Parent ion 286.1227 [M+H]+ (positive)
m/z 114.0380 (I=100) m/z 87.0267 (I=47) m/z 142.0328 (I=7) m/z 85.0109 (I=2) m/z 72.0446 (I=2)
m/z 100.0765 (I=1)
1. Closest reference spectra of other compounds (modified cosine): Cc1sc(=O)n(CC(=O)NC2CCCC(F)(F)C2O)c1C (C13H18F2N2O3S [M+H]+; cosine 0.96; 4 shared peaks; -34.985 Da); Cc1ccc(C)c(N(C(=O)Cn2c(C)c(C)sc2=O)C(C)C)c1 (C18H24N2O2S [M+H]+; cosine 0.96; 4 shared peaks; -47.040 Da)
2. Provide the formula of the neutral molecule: C12H19N3O3S
3. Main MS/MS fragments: 142.0328 C6H8NOS+, 114.0380 C5H8NS+
4. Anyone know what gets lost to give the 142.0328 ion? C6H12N2O2
5. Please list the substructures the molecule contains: amide, thiazole
6. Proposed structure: Cc1sc(=O)n(CC(=O)NCCC(=O)N(C)C)c1C
7. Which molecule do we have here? 3-[2-(4,5-dimethyl-2-oxo-2,3-dihydro-1,3-thiazol-3-yl)acetamido]-N,N-dimethylpropanamide
8. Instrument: Bruker timsTOF Pro 2
9. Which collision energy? 60 eV
10. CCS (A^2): 164.1
